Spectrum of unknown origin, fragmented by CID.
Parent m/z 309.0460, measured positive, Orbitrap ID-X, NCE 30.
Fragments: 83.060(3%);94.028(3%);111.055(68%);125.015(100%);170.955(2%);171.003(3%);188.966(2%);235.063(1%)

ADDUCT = [M+H]+
NEUTRAL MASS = 308.0386
PRECURSOR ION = C14H14ClN2O2S+
DIAGNOSTIC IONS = 125.015 = chlorobenzyl
FORMULA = C14H13ClN2O2S
GROUPS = amide; thioether; benzene ring; furan; aryl chloride
SMILES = O=C(CSCc1ccccc1Cl)NN=Cc1ccco1
